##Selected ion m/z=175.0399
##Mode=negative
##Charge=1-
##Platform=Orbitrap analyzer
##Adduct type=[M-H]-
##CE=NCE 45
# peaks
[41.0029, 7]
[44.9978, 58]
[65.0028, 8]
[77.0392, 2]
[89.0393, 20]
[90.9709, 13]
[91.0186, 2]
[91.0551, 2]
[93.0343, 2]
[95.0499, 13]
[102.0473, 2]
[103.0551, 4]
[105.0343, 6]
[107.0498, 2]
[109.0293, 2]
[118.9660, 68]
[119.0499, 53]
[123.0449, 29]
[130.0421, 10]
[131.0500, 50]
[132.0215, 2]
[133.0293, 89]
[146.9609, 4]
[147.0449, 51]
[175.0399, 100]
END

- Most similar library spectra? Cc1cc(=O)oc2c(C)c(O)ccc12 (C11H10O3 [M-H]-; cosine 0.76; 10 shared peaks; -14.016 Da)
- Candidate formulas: C8H10F2S (+0.3 ppm), C10H8O3 (-1.0 ppm), C5H9ClN4O (+3.9 ppm)
- Formula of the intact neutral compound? C10H8O3
- Give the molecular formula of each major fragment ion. 147.0449 C9H7O2-; 133.0293 C8H5O2-; 119.0499 C8H7O-
- Compound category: Hydroxycoumarins
- Top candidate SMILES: Cc1cc(=O)oc2cc(O)ccc12
- So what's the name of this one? 4-methylumbelliferone
- Reported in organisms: Ferula fukanensis
